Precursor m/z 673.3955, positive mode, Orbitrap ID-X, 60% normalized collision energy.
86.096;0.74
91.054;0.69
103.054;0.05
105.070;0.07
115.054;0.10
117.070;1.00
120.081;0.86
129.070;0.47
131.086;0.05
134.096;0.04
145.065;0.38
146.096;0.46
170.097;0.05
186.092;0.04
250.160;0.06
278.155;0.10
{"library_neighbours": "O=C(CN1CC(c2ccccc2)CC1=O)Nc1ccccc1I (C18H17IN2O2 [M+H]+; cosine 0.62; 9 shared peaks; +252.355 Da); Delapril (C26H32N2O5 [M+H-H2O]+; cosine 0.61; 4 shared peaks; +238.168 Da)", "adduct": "[M+H]+", "formula": "C39H52N4O6", "fragments": "129.070 C10H9+, 120.081 C8H10N+, 117.070 C9H9+, 91.054 C7H7+, 86.096 C5H12N+", "class": "Organic acids and derivatives > Peptidomimetics > Hybrid peptides", "smiles": "CC(C)CC(NC(=O)C(Cc1ccccc1)CC(O)C(Cc1ccccc1)NC(=O)OC(C)(C)C)C(=O)NC(Cc1ccccc1)C(N)=O"}
